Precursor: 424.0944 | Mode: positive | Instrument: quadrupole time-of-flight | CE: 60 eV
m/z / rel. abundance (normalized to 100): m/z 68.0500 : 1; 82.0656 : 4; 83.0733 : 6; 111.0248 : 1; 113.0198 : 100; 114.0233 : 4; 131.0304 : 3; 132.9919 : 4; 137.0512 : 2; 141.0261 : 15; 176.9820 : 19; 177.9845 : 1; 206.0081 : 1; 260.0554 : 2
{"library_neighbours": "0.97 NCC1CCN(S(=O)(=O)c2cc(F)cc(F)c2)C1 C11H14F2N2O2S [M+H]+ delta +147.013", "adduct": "[M+H]+", "formula": "C19H16F3N3O3S", "smiles": "O=S(=O)(c1cc(F)cc(F)c1)N1CCCC(c2nc(-c3ccc(F)cc3)no2)C1", "name": "1-(3,5-difluorobenzenesulfonyl)-3-[3-(4-fluorophenyl)-1,2,4-oxadiazol-5-yl]piperidine"}
